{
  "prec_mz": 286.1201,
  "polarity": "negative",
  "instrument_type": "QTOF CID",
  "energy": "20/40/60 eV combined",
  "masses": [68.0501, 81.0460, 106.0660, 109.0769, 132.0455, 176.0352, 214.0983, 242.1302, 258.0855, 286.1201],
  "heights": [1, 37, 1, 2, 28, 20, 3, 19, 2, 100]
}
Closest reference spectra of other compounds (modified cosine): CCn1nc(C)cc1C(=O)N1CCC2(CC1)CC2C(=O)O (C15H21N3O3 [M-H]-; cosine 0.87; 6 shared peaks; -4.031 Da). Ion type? [M-H]-. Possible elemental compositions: C15H17N3O3 (+1.3 ppm), C10H20F3N3OS (-1.9 ppm), C13H22NO4P (-4.4 ppm); 29 CHNOPSFCl formulas within 10 ppm. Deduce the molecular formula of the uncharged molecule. C15H17N3O3. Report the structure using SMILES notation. CCn1nc(C)cc1C(=O)Nc1ccc(C(=O)O)c(C)c1.
